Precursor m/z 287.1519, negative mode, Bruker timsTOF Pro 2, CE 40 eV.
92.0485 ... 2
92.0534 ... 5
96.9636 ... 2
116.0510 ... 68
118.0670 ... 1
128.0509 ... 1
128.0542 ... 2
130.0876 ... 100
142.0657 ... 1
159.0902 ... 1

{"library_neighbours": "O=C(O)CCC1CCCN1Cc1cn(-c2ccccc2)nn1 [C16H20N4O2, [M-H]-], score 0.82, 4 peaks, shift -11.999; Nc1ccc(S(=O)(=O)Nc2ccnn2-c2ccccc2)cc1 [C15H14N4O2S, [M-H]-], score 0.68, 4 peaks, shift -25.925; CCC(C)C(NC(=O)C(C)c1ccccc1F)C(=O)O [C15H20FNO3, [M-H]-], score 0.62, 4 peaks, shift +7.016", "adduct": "[M-H]-", "neutral_mass": "288.1586", "formula": "C15H20N4O2", "smiles": "CCC(C)N(CC(=O)O)Cc1cn(-c2ccccc2)nn1"}
